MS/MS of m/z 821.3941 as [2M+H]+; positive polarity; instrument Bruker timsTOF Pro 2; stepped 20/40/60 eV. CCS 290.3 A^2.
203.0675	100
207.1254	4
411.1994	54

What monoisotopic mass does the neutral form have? 410.1918
Top-ranked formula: C23H24F2N4O
